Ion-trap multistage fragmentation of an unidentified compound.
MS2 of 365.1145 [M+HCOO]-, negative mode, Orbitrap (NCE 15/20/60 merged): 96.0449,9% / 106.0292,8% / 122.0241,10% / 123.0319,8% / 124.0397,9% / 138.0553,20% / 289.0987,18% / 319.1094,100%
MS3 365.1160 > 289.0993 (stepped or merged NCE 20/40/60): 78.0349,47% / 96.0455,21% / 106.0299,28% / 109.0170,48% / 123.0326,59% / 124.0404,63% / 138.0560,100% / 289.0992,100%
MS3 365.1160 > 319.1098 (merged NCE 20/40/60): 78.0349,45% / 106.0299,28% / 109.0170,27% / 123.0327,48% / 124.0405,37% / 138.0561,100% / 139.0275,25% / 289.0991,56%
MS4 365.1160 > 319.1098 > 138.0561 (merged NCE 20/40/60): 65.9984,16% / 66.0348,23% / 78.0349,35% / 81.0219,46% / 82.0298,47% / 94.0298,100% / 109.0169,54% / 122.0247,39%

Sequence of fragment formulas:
C17H18FN2O6- -(C2H4O3)-> C15H14FN2O3-
C17H18FN2O6- -(CH2O2)-> C16H16FN2O4- -(C9H8FNO2)-> C7H8NO2-
Deduce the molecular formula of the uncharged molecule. C16H17FN2O4
Structure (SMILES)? COc1cn(CC(=O)NCc2ccc(F)cc2)c(CO)cc1=O
